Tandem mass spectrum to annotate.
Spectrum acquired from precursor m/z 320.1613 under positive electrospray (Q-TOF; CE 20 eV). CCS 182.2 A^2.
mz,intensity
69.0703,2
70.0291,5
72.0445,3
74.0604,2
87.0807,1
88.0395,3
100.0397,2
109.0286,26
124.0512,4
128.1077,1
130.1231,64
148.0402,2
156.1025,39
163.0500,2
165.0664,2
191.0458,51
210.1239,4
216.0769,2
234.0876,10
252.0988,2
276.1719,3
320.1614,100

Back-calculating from [M+H]+, 320.1613 - 1.0073 yields a neutral mass of 319.1540 Da.
Within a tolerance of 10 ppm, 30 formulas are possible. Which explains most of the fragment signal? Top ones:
C16H21N3O4 +2.6 ppm, 98%
C11H22ClN7O2 +5.2 ppm, 96%
C10H22N7O3P +5.8 ppm, 76%
Tied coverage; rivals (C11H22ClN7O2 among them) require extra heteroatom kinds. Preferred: C16H21N3O4, +2.6 ppm, RDBE 8.
With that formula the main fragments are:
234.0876 C11H12N3O3+, loss of C5H10O
210.1239 C10H16N3O2+, loss of C6H6O2
191.0458 C9H7N2O3+, loss of C7H15NO
156.1025 C8H14NO2+, loss of C8H8N2O2
130.1231 C7H16NO+, loss of C9H6N2O3
124.0512 C5H6N3O+, loss of C11H16O3
109.0286 C6H5O2+, loss of C10H17N3O2
72.0445 C3H6NO+, loss of C13H16N2O3
70.0291 C3H4NO+, loss of C13H18N2O3
Fragment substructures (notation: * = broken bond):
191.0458 *C(=O)Nc1cc(-c2ccoc2C)on1
156.1025 *C(=O)N1CCOC(CCC)C1
130.1231 *N1CCOC(CCC)C1
Pretty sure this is CCCC1CN(C(=O)Nc2cc(-c3ccoc3C)on2)CCO1 - formula checks out as C16H21N3O4.
Note: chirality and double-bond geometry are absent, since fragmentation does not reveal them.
